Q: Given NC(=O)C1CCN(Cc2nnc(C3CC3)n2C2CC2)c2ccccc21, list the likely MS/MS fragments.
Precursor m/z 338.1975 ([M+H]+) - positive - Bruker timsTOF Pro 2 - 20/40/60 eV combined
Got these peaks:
STRONG (30-100%) at m/z 338.198 [C19H24N5O+] / 189.103 [C11H13N2O+] / 132.081 [C9H10N+].
MEDIUM (5-30%) at m/z 293.177 [C18H21N4+] / 162.103 [C9H12N3+] / 144.081 [C10H10N+] / 117.059 [C8H7N+].
WEAK (0-5%) at m/z 160.078 [C10H10NO+] / 143.073 [C10H9N+] / 130.065 [C9H8N+] / 115.055 [C9H7+].
